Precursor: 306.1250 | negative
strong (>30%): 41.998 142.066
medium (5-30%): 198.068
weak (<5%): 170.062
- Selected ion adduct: [M-H]-
- Which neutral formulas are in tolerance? C18H17N3O2 (+0.7 ppm), C8H15F2N9O2 (+2.0 ppm), C13H20F3N3S (-2.4 ppm), C12H23Cl2N5 (-2.5 ppm), C13H18ClN7 (+3.4 ppm); 17 CHNOPSFCl formulas within 5 ppm
- Formula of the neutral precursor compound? C18H17N3O2
- Which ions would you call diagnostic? 41.998 = cyanate
- Tentative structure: O(Cc1ccccc1)C(=O)NNc1cc(C)nc2ccccc12
- Which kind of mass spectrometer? Orbitrap ID-X
- CE: 60% (normalized)
